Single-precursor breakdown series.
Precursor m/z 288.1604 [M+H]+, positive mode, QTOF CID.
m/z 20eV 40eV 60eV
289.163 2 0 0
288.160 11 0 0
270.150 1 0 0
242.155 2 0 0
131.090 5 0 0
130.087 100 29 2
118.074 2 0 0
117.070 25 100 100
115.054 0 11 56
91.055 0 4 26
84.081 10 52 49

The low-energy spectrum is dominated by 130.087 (C6H12NO2+), the high-energy spectrum by 117.070 (C9H9+).
1. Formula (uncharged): C17H21NO3
2. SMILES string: C(C(=O)N1CCCCC1C(=O)O)C1CCc2ccccc21
